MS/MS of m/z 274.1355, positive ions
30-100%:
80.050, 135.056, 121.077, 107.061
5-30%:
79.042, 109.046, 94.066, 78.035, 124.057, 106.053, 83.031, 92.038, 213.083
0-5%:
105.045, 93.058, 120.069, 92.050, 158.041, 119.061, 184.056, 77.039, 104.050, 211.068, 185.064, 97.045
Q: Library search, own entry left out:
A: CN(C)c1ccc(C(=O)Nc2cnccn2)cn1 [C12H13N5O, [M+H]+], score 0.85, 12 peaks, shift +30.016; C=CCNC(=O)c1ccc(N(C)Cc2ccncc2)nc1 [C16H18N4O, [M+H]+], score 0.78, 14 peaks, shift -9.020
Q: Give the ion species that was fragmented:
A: [M+H]+
Q: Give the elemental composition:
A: C15H16FN3O
Q: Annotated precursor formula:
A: C15H17FN3O+
Q: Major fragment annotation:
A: 213.083 C13H10FN2+, 135.056 C7H7N2O+, 124.057 C7H7FN+, 120.069 C7H8N2+, 109.046 C7H6F+, 106.053 C6H6N2+, 92.050 C6H6N+
Q: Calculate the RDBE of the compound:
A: 9
Q: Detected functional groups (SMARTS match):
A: amide; benzene ring; pyridine; aryl fluoride
Q: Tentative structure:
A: c1(C)ccc(F)cc1NC(=O)c1ccc(N(C)C)nc1
Q: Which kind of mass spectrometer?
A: Bruker timsTOF Pro 2
Q: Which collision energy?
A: 60 eV
Q: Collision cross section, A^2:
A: 167.1
